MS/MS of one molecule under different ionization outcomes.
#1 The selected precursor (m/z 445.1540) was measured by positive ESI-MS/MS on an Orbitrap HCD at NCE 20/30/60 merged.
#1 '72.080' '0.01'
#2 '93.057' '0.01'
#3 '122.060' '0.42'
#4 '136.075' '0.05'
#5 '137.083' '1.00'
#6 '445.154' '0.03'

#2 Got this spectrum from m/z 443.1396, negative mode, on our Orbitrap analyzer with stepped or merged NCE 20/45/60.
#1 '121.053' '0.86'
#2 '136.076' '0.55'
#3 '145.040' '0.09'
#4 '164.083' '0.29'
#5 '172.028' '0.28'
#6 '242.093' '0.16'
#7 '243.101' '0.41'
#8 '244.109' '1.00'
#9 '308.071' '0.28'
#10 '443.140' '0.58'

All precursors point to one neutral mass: 444.1467 from 445.1540 as [M+H]+, 444.1469 from 443.1396 as [M-H]-.
Give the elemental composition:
C21H24N4O5S
Major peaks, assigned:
from the [M-H]- precursor, 244.109 C13H14N3O2-; 242.093 C13H12N3O2-; 164.083 C8H10N3O-; 145.040 C8H5N2O-; 136.076 C8H10NO-
Molecular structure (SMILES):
COc1ccc(NS(=O)(=O)c2cc(-c3[nH]ncc3C(=O)N3CCCC3)oc2C)c(C)c1
Name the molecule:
N-(4-METHOXY-2-METHYLPHENYL)-2-METHYL-5-[4-(PYRROLIDINE-1-CARBONYL)-1H-PYRAZOL-5-YL]FURAN-3-SULFONAMIDE
